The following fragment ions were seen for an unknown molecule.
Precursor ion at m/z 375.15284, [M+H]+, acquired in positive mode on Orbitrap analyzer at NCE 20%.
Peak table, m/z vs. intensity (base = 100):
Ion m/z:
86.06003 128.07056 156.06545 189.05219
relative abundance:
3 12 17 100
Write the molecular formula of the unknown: C17H21F3N2O4
Can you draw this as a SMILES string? CC(=O)N1CC(O)CC1C(=O)N(C)Cc1ccc(OCC(F)(F)F)cc1
